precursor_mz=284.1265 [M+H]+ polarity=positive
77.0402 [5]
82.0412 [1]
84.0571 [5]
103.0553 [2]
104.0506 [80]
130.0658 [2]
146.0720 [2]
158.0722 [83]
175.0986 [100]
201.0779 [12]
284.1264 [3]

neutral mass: 283.1182
formula: C13H13N7O
fragments: 201.0779 C10H9N4O+; 175.0986 C9H11N4+; 158.0722 C9H8N3+
smiles: O=C(NCc1nc(-c2ccccc2)n[nH]1)Nc1cn[nH]c1
instrument: Bruker timsTOF Pro 2
collision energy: stepped 20/40/60 eV
